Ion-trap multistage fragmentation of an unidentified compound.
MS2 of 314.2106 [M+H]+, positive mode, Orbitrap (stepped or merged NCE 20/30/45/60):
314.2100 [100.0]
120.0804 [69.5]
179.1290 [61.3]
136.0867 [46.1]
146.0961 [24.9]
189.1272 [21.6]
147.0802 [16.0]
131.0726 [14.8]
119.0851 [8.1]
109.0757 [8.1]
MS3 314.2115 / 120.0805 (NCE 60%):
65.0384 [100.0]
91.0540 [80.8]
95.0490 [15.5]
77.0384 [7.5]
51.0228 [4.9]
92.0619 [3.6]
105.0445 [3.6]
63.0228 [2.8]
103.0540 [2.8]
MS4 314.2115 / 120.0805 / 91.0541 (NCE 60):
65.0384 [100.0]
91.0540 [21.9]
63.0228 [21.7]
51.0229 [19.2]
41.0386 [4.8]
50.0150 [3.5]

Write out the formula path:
C20H28NO2+, minus C12H18O2 gives C8H10N+, minus CH3N gives C7H7+
1. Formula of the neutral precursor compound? C20H27NO2
2. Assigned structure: c1cc(C(C)C)c(OCC(O)CNc2ccc(C)cc2)cc1C
3. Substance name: 1-(2-isopropyl-5-methylphenoxy)-3-(4-toluidino)-2-propanol
